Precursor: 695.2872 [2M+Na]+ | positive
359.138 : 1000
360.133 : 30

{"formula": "C17H21FN2O4", "instrument": "Bruker timsTOF Pro 2", "collision_energy": "20 eV", "ccs": "254.2"}
